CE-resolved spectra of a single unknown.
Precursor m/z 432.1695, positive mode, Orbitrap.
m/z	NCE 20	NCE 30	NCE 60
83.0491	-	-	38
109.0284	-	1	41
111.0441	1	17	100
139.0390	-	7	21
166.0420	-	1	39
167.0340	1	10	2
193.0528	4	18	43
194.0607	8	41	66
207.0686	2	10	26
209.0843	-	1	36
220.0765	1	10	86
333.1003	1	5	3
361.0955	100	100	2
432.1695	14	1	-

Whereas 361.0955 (C18H18ClN2O4+) is the most intense fragment under gentle conditions, 111.0441 (C6H7O2+) prevails under harsh ones.
- Which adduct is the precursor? [M+H]+
- What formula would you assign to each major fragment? 361.0955 C18H18ClN2O4+; 209.0843 C11H14ClN2+; 207.0686 C11H12ClN2+; 193.0528 C10H10ClN2+; 167.0340 C8H7O4+; 166.0420 C9H9ClN+; 139.0390 C7H7O3+; 111.0441 C6H7O2+
- Predicted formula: C22H26ClN3O4
- Translate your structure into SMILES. O=C(COc1coc(CN2CCN(c3cccc(Cl)c3)CC2)cc1=O)N1CCCC1
